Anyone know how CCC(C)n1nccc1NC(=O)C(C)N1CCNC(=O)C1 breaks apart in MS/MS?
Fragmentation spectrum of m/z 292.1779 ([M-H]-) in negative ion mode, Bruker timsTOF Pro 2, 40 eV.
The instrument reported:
82.0419   1.00, 108.0209   0.04, 108.0571   0.08, 136.0508   0.06, 138.0674   0.08, 138.1040   0.23, 164.0832   0.10, 192.1157   0.05
CCS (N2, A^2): 172.8
